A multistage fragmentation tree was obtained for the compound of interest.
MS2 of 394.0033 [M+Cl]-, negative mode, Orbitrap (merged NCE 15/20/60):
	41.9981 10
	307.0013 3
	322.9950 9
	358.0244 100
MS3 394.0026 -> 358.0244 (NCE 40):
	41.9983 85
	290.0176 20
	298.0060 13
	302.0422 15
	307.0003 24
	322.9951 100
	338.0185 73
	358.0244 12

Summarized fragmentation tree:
C16H10Cl2F4NO2- -(ClH)-> C16H9ClF4NO2-
formula: C16H10ClF4NO2
name: Flindokalner
smiles: COc1ccc(Cl)cc1C1(F)C(=O)Nc2cc(C(F)(F)F)ccc21
